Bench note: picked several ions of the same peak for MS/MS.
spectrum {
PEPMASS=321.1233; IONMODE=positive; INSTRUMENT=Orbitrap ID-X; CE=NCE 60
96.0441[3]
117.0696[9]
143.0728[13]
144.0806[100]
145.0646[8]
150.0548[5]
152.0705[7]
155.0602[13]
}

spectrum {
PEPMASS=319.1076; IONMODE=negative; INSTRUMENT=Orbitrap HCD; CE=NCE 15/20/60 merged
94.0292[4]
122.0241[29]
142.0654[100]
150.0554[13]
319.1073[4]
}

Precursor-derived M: 320.1160 from 321.1233 as [M+H]+, 320.1149 from 319.1076 as [M-H]-.
Question: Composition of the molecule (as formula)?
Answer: C19H16N2O3
Question: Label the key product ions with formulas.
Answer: from the [M-H]- precursor, 150.0554 C8H8NO2-, 142.0654 C10H8N-, 122.0241 C6H4NO2-, 94.0292 C5H4NO-
Question: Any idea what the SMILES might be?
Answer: O=C(Nc1ccc2c(c1)OCCO2)Nc1cccc2ccccc12
